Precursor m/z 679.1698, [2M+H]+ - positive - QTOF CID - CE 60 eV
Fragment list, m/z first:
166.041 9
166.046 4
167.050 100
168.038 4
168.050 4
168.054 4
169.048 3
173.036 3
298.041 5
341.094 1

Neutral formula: C15H18ClN3O2S
Best-matching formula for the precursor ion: C30H37Cl2N6O4S2+
What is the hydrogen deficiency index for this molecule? 8
Structural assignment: n1(C(C)C)cnc(S(=O)(=O)N2CCCc3cccc(Cl)c32)c1
